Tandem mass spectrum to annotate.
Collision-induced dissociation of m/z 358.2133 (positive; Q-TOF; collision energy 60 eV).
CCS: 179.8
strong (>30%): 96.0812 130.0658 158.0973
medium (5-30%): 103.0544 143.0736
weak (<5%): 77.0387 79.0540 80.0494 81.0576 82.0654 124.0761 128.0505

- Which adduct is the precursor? [M+H]+
- Molecular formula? C20H27N3O3
- Elucidated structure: CCn1cc(CC(=O)N2CCCC(O)(CC(=O)NC)C2)c2ccccc21
